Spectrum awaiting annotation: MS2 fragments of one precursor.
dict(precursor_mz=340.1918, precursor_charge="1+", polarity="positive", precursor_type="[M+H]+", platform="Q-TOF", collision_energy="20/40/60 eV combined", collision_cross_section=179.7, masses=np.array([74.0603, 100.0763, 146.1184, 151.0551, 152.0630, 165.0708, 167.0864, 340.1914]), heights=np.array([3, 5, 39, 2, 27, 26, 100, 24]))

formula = C21H25NO3
smiles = CCOCC1CN(C(=O)C(c2ccccc2)c2ccccc2)CCO1
